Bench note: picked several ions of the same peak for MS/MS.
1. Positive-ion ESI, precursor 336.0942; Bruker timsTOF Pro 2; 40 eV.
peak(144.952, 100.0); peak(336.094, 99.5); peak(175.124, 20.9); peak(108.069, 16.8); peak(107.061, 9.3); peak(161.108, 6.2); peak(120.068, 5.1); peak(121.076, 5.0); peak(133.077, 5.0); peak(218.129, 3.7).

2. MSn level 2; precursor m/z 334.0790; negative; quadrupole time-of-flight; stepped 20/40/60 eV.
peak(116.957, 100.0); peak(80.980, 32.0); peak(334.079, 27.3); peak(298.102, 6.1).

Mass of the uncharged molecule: 335.0869 from 336.0942 as [M+H]+, 335.0863 from 334.0790 as [M-H]-.
Question: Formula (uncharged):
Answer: C16H18ClN3OS
Question: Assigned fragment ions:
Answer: from the [M-H]- precursor, 298.102 C16H16N3OS-; 116.957 C4H2ClS-; 80.980 C4HS-
Question: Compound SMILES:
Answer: C1CC(CNC(=O)c2ccc(Cl)s2)CCN1c1ccncc1
